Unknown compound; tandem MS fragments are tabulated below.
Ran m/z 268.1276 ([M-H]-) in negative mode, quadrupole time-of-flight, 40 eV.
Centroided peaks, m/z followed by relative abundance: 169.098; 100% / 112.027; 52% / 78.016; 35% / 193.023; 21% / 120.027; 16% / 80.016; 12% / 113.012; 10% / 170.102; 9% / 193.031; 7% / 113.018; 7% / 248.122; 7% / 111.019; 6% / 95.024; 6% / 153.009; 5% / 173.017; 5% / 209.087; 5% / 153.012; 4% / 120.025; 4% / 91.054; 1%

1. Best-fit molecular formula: C10H18F3N3O2
2. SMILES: N(CC(N)=O)(CC(=O)NCC(F)(F)F)C(C)(C)C
